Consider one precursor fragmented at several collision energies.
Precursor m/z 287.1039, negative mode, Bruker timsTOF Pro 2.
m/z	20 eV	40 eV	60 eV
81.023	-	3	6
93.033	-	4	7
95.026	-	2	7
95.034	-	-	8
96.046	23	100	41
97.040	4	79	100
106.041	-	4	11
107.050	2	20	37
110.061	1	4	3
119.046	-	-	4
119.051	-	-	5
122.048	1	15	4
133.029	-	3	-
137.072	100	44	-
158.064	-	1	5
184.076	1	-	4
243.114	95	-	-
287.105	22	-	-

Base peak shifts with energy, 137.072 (C7H9N2O-) first, then 97.040 (C4H5N2O-) at the top of the ramp.
What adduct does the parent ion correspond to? [M-H]-. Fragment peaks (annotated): 243.114 C14H15N2O2-; 137.072 C7H9N2O-; 107.050 C7H7O-; 97.040 C4H5N2O-. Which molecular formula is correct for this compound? C15H16N2O4. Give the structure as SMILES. CC1CN(Cc2nc(C(=O)O)co2)Cc2ccccc2O1.
